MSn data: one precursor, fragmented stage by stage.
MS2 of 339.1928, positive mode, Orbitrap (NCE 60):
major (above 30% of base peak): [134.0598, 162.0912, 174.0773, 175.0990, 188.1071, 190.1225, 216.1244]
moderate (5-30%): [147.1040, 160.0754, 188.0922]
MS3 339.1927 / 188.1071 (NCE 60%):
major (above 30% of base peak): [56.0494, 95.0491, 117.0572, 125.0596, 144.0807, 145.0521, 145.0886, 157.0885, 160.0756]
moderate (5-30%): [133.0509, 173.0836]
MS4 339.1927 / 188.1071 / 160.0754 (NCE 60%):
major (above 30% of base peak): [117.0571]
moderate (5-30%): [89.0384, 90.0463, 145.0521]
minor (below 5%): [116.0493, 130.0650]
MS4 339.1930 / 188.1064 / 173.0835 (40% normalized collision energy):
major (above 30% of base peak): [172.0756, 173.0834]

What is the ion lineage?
C18H23N6O+, minus C6H9N5 gives C12H14NO+, minus C2H4 gives C10H10NO+
C18H23N6O+, minus C6H9N5 gives C12H14NO+, minus CH3 gives C11H11NO+
adduct	[M+H]+
formula	C18H22N6O
smiles	COc1cccc(N2CCCC(Nc3ncnc4c3cnn4C)C2)c1
